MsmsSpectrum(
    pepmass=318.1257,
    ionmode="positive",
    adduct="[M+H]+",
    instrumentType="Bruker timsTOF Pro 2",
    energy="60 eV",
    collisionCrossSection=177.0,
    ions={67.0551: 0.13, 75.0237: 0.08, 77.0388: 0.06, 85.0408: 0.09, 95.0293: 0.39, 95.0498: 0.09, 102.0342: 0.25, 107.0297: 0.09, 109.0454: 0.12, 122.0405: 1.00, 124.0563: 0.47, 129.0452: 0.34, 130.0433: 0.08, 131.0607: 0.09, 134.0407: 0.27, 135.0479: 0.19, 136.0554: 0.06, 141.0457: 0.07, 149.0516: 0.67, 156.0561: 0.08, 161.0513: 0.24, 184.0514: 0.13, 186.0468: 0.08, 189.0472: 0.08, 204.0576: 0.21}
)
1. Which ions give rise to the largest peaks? 204.0576 C10H7FN3O+; 161.0513 C9H6FN2+; 102.0342 C7H4N+; 95.0293 C6H4F+; 67.0551 C5H7+
2. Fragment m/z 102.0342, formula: C7H4N+
3. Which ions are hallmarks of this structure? 109.0454 = fluorobenzyl, 77.0388 = phenyl
4. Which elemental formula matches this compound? C16H16FN3O3
5. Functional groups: carboxylic acid, amide, benzene ring, pyrazole, aryl fluoride
6. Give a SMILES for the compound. O=C(O)C1(C(=O)Nc2cnn(-c3ccccc3F)c2)CCCC1
